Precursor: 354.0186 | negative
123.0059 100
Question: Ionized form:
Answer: [M-H]-
Question: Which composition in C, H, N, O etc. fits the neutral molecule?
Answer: C13H13ClF3NO3S
Question: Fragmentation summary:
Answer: 123.0059 C4H2F3O-
Question: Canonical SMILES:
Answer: CN(C(=O)CCC(F)(F)F)C1CS(=O)(=O)c2ccc(Cl)cc21
Question: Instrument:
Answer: Orbitrap ID-X
Question: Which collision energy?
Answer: 60% (normalized)
